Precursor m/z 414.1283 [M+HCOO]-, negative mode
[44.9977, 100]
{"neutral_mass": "369.1300", "formula": "C17H18F3N3O3", "precursor_ion": "C18H19F3N3O5-", "class": "Organoheterocyclic compounds > Azolidines > Imidazolidines", "smiles": "CC1(C)C(=O)N(c2ccc(C#N)c(C(F)(F)F)c2)C(=O)N1CCCCO", "instrument": "Orbitrap ID-X", "collision_energy": "NCE 60"}
